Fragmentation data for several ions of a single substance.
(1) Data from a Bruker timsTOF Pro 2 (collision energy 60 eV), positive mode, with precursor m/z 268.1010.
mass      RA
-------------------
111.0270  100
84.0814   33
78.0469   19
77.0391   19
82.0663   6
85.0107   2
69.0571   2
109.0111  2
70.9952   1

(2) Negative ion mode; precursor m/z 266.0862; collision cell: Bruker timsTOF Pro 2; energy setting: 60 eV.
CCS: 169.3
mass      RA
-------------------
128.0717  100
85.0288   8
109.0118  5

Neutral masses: 267.0937 from 268.1010 as [M+H]+, 267.0935 from 266.0862 as [M-H]-.
Based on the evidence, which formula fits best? C13H17NO3S
MS2 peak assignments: from the [M+H]+ precursor, 111.0270 C6H7S+, 84.0814 C5H10N+, 82.0663 C5H8N+, 78.0469 C6H6+, 77.0391 C6H5+
Inferred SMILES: C(=O)(Cc1ccc(C)s1)N1CCC(C)(C(=O)O)C1
